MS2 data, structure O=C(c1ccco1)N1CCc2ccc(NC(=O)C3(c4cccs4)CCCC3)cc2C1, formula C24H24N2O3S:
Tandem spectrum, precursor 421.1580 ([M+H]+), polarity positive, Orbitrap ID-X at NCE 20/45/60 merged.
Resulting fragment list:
Ion m/z  I (%)  label
67.054  12  C5H7+
69.070  11  C5H9+
85.010  14  C4H5S+
91.054  15  C7H7+
95.013  53  C5H3O2+
97.010  19  C5H5S+
119.085  19  C9H11+
120.081  4  C8H10N+
151.057  39  C9H11S+
153.073  8  C9H13S+
173.071  2  C10H9N2O+
201.066  2  C11H9N2O2+
243.113  7  C14H15N2O2+
269.092  21  C15H13N2O3+
421.158  100  C24H25N2O3S+
